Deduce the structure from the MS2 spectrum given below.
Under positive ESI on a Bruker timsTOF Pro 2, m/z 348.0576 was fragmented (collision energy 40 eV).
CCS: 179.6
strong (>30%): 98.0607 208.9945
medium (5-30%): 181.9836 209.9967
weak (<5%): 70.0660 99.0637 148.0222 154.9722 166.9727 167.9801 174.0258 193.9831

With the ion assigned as [M+H]+, the free molecule has mass 348.0576 - 1.0073 = 347.0503.
Within 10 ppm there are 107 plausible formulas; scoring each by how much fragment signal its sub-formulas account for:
C11H11F2N5O4S +1.0 ppm, 98%
C16H14ClN3O2S +2.3 ppm, 98%
C10H10FN5O8 -2.9 ppm, 98%
On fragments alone C16H14ClN3O2S and C10H10FN5O8 are a draw. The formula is C16H14ClN3O2S (+2.3 ppm, RDBE 11).
Candidate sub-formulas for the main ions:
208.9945 C9H6ClN2S+, loss of C7H9NO2
98.0607 C5H8NO+, loss of C11H7ClN2OS
70.0660 C4H8N+, loss of C12H7ClN2O2S
Confirmed: O=C1CCCC(Cc2nc(-c3sc4ccccc4c3Cl)no2)N1 (C16H14ClN3O2S).
